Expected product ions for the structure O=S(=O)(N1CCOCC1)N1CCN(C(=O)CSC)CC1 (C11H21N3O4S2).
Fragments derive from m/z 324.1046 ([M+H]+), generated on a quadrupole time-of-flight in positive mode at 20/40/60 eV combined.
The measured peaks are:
tall (> 30 %): [88.076 [C4H10NO+],149.039 [C4H9N2O2S+],236.107 [C8H18N3O3S+],324.105 [C11H22N3O4S2+]]
medium (5–30 %): [83.061 [C4H7N2+],85.076 [C4H9N2+],99.092 [C5H11N2+],100.076 [C5H10NO+],163.054 [C5H11N2O2S+],238.103,248.107 [C9H18N3O3S+]]
short (≤ 5 %): [70.065 [C4H8N+],86.060 [C4H8NO+],97.076 [C5H9N2+],151.034,209.042 [C6H13N2O2S2+]]
